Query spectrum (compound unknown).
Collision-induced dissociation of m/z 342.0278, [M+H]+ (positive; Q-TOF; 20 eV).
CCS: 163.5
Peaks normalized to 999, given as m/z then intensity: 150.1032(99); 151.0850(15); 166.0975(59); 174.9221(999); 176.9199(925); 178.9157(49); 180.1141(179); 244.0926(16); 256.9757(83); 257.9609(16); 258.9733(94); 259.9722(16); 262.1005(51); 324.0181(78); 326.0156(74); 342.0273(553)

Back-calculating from [M+H]+, 342.0278 - 1.0073 yields a neutral mass of 341.0205 Da.
Allowing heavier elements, C13H16BrN3OS fits at +2.3 ppm (RDBE 7).
The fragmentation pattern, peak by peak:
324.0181 C13H15BrN3S+, loss of water (H2O)
262.1005 C13H16N3OS+, loss of hydrogen bromide (BrH)
180.1141 C9H14N3O+, loss of C4H3BrS
174.9221 C5H4BrS+, loss of C8H13N3O
166.0975 C8H12N3O+, loss of C5H5BrS
150.1032 C8H12N3+, loss of C5H5BrOS
Fragment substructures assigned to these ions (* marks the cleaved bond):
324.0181 *CCC(NCc1ccc(Br)s1)C(*)c1nccn1C
262.1005 *c1ccc(CNC2CCOC2c2nccn2C)s1
180.1141 *CNC1CCOC1c1nccn1C
174.9221 *Cc1ccc(Br)s1
Identified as (2S,3S)-N-[(5-bromothiophen-2-yl)methyl]-2-(1-methyl-1H-imidazol-2-yl)oxolan-3-amine (C13H16BrN3OS); SMILES: Cn1ccnc1C1OCCC1NCc1ccc(Br)s1
